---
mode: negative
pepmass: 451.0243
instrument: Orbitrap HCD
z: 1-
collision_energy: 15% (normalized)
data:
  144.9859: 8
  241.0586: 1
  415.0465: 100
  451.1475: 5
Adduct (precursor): [M+Cl]-. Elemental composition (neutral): C18H13ClF4N2O3. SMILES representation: CC(O)(COc1ccc(Cl)c(F)c1)C(=O)Nc1ccc(C#N)c(C(F)(F)F)c1. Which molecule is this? S-23.
